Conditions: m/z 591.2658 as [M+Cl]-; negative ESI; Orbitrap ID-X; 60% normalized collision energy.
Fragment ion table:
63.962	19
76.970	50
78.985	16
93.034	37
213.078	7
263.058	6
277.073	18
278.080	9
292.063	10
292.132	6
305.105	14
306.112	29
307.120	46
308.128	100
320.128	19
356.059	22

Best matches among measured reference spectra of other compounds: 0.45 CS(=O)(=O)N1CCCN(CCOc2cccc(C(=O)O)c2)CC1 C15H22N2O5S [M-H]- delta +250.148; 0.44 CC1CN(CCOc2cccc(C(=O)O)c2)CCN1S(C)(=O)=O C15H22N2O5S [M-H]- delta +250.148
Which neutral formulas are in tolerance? C31H44N2O5S (-1.2 ppm), C20H46ClN10O2PS (+2.1 ppm), C19H39ClF6N10 (+2.2 ppm), C26H48Cl2F2N4S (+3.4 ppm); 141 CHNOPSFCl formulas within 5 ppm
Provide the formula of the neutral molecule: C31H44N2O5S
Key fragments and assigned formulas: 356.059 C18H14NO5S-, 63.962 O2S-
Assign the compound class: Carbonyl compounds
Top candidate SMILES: o1c(CCCC)c(C(=O)c2ccc(OCCCN(CCCC)CCCC)cc2)c2cc(NS(C)(=O)=O)ccc12
Name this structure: Dronedarone
